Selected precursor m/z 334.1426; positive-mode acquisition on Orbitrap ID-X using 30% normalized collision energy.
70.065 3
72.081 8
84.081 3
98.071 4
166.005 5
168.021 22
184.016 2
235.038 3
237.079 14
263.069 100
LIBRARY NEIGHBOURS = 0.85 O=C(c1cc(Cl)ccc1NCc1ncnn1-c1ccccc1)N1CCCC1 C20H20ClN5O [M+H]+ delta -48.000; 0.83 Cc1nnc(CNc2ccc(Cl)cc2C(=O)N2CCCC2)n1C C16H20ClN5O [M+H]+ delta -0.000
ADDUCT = [M+H]+
FORMULA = C16H20ClN5O
FRAGMENTS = 263.069 C12H12ClN4O+; 237.079 C12H14ClN2O+; 235.038 C10H8ClN4O+; 168.021 C8H7ClNO+; 166.005 C8H5ClNO+; 98.071 C4H8N3+; 72.081 C4H10N+
NEUTRAL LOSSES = C4H9N (pyrrolidine) to 263.069
SMILES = CCn1ncnc1CNc1ccc(Cl)cc1C(=O)N1CCCC1
